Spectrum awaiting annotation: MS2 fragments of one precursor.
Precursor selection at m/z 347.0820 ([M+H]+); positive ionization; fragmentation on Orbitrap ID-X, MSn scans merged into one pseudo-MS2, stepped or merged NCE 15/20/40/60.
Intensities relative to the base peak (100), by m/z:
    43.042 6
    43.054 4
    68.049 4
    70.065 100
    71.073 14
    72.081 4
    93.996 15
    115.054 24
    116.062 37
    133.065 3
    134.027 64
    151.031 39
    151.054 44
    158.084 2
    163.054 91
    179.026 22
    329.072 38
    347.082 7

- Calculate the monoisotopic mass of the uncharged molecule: 346.0754
- Precursor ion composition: C14H20ClN2O4S+
- For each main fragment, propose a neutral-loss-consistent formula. 329.072 C14H18ClN2O3S+, 163.054 C5H11N2O2S+, 151.054 C4H11N2O2S+, 151.031 C9H8Cl+, 134.027 C4H8NO2S+, 116.062 C9H8+, 115.054 C9H7+, 70.065 C4H8N+
- Assign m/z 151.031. C9H8Cl+
- From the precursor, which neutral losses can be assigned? H2O (water) to 329.072
- What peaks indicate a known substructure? 70.065 = pyrrolinium (proline/pyrrolidine immonium)
- Which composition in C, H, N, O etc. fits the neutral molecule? C14H19ClN2O4S
- Ring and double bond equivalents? 6
- Groups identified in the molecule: carboxylic acid, sulfonamide, benzene ring, pyrrolidine, aryl chloride
- Deduced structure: O=C(O)C(CNS(=O)(=O)N1CCCC1)Cc1ccc(Cl)cc1
